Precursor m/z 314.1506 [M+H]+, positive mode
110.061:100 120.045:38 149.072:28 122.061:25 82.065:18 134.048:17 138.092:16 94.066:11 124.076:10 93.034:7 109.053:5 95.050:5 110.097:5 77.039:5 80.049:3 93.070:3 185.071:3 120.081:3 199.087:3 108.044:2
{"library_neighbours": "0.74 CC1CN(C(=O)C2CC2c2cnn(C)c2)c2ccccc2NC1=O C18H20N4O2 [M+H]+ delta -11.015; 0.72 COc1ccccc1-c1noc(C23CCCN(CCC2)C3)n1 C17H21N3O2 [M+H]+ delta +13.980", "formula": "C17H19N3O3", "fragments": "149.072 C8H9N2O+; 122.061 C7H8NO+; 120.045 C7H6NO+; 110.061 C6H8NO+; 82.065 C5H8N+", "smiles": "CCc1noc(CC)c1Cc1nc(-c2ccccc2OC)no1", "instrument": "Bruker timsTOF Pro 2", "collision_energy": "40 eV", "ccs": "170.2"}
